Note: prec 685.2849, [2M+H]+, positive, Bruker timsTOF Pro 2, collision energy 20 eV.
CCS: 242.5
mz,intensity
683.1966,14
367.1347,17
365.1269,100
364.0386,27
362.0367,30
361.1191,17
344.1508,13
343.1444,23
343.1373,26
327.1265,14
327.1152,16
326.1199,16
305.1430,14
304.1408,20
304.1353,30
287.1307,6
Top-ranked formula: C19H19FN2O3.
